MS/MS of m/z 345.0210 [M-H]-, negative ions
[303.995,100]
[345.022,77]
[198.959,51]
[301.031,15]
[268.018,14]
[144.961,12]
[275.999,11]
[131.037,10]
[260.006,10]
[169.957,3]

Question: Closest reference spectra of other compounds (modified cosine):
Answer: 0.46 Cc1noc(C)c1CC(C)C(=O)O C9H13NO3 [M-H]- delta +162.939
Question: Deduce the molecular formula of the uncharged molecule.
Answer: C17H12Cl2N2O2
Question: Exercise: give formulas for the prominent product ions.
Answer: 301.031 C16H11Cl2N2-; 144.961 C6H3Cl2-
Question: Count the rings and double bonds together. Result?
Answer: 12
Question: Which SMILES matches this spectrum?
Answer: c1cccc(-c2onc(C)c2NC(=O)c2ccc(Cl)cc2Cl)c1
Question: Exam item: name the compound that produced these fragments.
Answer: 2,4-dichloro-N-(3-methyl-5-phenyl-1,2-oxazol-4-yl)benzamide
Question: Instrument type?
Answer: Bruker timsTOF Pro 2
Question: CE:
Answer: 20 eV
Question: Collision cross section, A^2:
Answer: 176.7
